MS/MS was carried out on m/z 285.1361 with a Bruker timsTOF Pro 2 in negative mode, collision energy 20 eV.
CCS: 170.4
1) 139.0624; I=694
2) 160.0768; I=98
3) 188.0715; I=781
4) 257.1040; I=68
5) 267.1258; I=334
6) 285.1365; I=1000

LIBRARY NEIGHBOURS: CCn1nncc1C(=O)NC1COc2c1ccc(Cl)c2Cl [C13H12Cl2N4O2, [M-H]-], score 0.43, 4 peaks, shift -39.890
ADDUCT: [M-H]-
FORMULA: C15H18N4O2
PRECURSOR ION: C15H17N4O2-
FRAGMENTS: 267.1258 C15H15N4O-, 257.1040 C13H13N4O2-, 188.0715 C11H10NO2-, 160.0768 C10H10NO-, 139.0624 C5H7N4O-
NEUTRAL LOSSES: H2O (water) to 267.1258; C2H4 (ethylene) to 257.1040
SMILES: CCn1nncc1C(=O)NCC1(O)Cc2ccccc2C1
